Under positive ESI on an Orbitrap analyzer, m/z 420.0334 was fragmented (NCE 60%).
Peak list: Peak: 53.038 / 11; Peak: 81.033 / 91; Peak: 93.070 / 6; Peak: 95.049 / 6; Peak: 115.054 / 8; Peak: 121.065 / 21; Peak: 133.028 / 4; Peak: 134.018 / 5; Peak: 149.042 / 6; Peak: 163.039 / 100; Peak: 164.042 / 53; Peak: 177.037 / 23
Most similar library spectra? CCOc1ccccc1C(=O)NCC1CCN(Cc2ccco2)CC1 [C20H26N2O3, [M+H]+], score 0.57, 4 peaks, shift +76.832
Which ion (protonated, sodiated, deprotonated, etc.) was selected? [M+H]+
Write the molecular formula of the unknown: C16H18ClNO6S2
Assigned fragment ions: 81.033 C5H5O+, 53.038 C4H5+
Propose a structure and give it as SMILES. COc1ccc(S(=O)(=O)N2CCC(S(=O)(=O)Cc3ccco3)C2)cc1Cl
